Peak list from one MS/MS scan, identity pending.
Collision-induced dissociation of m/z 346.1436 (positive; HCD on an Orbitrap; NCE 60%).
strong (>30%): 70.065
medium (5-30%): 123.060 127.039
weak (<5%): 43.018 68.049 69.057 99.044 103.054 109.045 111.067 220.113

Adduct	[M+H]+
Formula	C19H20FNO4
Rdbe	10
Smiles	Cc1cc(OC2CCN(C(=O)CCc3ccccc3F)C2)cc(=O)o1
